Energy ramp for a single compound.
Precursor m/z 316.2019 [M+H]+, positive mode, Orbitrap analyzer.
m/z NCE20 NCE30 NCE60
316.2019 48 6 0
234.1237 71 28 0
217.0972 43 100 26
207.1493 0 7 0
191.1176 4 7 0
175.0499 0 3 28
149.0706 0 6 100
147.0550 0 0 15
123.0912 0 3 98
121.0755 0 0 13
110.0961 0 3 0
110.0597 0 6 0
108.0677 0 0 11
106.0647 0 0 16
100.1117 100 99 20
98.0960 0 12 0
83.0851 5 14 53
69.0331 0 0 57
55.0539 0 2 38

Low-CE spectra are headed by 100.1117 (C6H14N+); high-CE spectra are headed by 149.0706 (C8H9N2O+).
What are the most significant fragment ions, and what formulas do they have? 234.1237 C12H16N3O2+; 217.0972 C12H13N2O2+; 175.0499 C9H7N2O2+; 149.0706 C8H9N2O+; 147.0550 C8H7N2O+; 123.0912 C7H11N2+; 121.0755 C7H9N2+; 108.0677 C6H8N2+
What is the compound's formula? C18H25N3O2
Proposed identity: N-(5-{[(cyclohexylamino)carbonyl]amino}-2-methylphenyl)cyclopropanecarboxamide
Resolved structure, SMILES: Cc1ccc(NC(=O)NC2CCCCC2)cc1NC(=O)C1CC1
